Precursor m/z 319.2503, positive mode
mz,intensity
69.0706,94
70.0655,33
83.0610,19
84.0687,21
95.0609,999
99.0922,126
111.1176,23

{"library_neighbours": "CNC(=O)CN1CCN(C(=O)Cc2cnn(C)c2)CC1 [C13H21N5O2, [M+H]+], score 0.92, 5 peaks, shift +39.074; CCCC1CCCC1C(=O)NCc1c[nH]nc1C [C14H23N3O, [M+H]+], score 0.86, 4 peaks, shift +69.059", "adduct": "[M+H]+", "candidate_formulas": "C18H30N4O (+3.3 ppm), C18H38S2 (+4.8 ppm), C15H34N4OS (-7.3 ppm), C17H34O5 (+7.5 ppm); 8 CHNOPSFCl formulas within 10 ppm", "formula": "C18H30N4O", "precursor_ion": "C18H31N4O+", "rdbe": "6", "smiles": "CCC1CCC(C(=O)N2CCN(Cc3nccn3C)CC2)CC1", "instrument": "Bruker timsTOF Pro 2", "collision_energy": "60 eV", "ccs": "182.8"}
